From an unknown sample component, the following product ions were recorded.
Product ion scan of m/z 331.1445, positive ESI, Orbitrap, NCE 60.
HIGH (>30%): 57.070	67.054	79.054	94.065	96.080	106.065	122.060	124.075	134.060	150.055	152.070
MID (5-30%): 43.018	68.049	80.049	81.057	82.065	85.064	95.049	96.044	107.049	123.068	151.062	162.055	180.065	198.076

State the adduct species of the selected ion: [M+H]+. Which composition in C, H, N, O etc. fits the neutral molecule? C18H19FN2O3. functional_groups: amide, benzene ring, aryl fluoride. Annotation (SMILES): O=C(c1coc(C2CCOCC2)n1)N1CCCc2ccc(F)cc21.
